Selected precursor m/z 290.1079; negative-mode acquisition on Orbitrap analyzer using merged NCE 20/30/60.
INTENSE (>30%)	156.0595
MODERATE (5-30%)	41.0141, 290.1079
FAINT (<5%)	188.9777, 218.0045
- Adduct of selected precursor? [M-H]-
- Predicted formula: C13H17N5OS
- Composition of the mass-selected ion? C13H16N5OS-
- Identify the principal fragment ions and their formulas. 156.0595 C6H10N3S-, 41.0141 CHN2-
- Predicted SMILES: CC(C)(C)c1nsc(NC(=O)NCc2cccnc2)n1
